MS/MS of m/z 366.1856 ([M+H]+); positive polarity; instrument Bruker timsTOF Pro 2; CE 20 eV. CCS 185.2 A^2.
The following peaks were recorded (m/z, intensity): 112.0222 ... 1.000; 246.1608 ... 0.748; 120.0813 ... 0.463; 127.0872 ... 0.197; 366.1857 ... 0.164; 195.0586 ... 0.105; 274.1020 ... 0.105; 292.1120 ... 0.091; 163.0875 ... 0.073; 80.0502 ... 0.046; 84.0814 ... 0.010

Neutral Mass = 365.1773
Precursor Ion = C18H28N3O3S+
Fragments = 246.1608 C14H20N3O+, 127.0872 C6H11N2O+, 120.0813 C8H10N+
Formula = C18H27N3O3S
Rdbe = 7
Groups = sulfonamide; urea; benzene ring; piperidine
Smiles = C1c2ccccc2CN1C(=O)NC1CCN(S(=O)(=O)C(C)(C)C)CC1
